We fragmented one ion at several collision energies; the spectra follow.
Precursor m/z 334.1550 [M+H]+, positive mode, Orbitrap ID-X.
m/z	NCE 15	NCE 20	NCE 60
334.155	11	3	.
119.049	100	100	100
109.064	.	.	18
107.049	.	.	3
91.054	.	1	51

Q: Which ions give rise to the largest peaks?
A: 119.049 C8H7O+; 91.054 C7H7+
Q: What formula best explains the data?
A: C20H19N3O2
Q: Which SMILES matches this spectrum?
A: c1ccc(NC(=O)c2ccccc2C)c(Cc2nc(C3CC3)no2)c1
